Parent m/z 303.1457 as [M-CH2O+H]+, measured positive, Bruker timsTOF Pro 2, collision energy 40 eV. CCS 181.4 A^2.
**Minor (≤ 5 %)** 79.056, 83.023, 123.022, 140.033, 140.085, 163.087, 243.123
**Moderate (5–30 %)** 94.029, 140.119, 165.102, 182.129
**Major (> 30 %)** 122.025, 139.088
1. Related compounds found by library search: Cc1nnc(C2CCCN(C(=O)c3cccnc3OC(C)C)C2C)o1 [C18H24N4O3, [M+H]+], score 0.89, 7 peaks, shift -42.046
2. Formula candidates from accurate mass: C16H20N4O4 (+1.6 ppm), C16H28O3S2 (+3.0 ppm), C18H27Cl2F (+4.8 ppm); 48 CHNOPSFCl formulas within 10 ppm
3. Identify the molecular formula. C16H20N4O4
4. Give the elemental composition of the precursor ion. C15H19N4O3+
5. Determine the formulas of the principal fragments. 182.129 C9H16N3O+, 165.102 C9H13N2O+, 139.088 C7H11N2O+, 122.025 C6H4NO2+, 94.029 C5H4NO+
6. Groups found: amide, pyridine, pyrazole
7. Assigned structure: CCn1cc(OC2COCC2NC(=O)c2cc(C)nc(O)c2)cn1
